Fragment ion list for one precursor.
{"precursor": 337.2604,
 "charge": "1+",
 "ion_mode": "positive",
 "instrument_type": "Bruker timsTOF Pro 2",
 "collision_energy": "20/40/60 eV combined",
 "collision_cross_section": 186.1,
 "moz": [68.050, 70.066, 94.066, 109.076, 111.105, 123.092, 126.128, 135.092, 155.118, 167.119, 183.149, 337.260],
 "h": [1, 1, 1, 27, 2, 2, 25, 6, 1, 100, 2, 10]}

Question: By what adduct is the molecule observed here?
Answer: [M+H]+
Question: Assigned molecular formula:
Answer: C18H32N4O2
Question: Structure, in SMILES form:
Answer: C(COC)n1nc(C)c(CNC(=O)C(C(C)C)N2CCCC2)c1C
